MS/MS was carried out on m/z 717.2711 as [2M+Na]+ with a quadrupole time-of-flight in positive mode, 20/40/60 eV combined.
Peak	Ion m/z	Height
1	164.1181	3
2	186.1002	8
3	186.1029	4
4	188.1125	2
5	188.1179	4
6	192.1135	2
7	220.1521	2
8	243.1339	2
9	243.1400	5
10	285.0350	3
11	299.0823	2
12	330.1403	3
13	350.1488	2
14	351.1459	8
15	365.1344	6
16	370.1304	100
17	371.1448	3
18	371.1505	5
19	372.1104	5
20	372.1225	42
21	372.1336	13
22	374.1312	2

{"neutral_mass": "347.1401", "precursor_ion": "C36H44Cl2N6NaO4+", "formula": "C18H22ClN3O2", "rdbe": "9", "smiles": "Cc1cc(C2CCCN(C(=O)C(C)Oc3ccccc3Cl)C2)n[nH]1"}
